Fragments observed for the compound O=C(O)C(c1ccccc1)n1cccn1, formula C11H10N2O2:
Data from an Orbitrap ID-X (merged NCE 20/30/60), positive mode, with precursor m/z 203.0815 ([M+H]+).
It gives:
strong (>30%): 69.0444 79.0538 107.0489 135.0439
medium (5-30%): 95.0488 157.0759 203.0814
weak (<5%): 77.0383 105.0444
